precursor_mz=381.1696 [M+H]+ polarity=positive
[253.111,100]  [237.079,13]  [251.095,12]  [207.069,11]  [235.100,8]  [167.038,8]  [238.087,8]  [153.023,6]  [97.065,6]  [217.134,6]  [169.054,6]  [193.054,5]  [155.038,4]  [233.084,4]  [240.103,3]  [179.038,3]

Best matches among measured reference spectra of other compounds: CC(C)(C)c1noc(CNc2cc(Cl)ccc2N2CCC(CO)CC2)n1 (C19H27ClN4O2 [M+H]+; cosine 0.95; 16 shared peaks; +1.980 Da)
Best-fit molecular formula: C18H25ClN4O3
Any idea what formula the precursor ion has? C18H26ClN4O3+
What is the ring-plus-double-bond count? 8
Report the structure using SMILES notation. COCCc1noc(CNc2cc(Cl)ccc2N2CCC(CO)CC2)n1
Instrument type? Bruker timsTOF Pro 2
Collision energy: 40 eV
CCS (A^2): 185.6
